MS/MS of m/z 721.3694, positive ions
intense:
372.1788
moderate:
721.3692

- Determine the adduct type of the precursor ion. [2M+Na]+
- Empirical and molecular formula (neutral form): C19H27NO5
- MS2 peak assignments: 372.1788 C19H27NNaO5+
- Instrument: Bruker timsTOF Pro 2
- Which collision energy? 20 eV
- CCS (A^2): 270.6
